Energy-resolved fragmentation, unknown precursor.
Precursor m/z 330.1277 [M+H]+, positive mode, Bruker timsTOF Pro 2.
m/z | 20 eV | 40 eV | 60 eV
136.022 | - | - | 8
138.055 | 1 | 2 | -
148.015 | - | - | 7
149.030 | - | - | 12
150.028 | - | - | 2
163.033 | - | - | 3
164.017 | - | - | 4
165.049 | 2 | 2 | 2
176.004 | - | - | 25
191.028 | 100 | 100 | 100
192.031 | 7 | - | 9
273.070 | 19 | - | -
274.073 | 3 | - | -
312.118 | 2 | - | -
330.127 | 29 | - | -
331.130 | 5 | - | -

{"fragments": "273.070 C14H13N2O2S+; 191.028 C9H7N2OS+; 176.004 C8H4N2OS+", "formula": "C17H19N3O2S", "smiles": "Cn1c(=NC(=O)C2(C(=O)NC3CC3)CCC2)sc2ccccc21", "name": "N1-cyclopropyl-N'1-(3-methyl-2,3-dihydro-1,3-benzothiazol-2-ylidene)cyclobutane-1,1-dicarboxamide"}
